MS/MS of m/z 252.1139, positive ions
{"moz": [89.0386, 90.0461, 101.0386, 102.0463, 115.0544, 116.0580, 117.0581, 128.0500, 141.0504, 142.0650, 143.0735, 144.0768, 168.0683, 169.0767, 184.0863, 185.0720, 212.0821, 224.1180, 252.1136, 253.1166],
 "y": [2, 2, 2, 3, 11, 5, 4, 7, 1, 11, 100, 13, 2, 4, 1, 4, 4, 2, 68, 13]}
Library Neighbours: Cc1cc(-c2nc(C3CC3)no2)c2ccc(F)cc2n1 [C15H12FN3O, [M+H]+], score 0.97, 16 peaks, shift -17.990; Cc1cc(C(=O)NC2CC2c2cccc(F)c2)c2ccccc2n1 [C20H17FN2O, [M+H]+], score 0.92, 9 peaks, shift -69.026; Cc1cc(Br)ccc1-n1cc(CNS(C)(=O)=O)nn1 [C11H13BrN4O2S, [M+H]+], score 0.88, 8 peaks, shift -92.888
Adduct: [M+H]+
Neutral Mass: 251.1059
Formula: C15H13N3O
Smiles: c1cccc2c(-c3nc(C4CC4)no3)cc(C)nc12
Instrument: Bruker timsTOF Pro 2
Collision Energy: stepped 20/40/60 eV
Ccs: 158.6
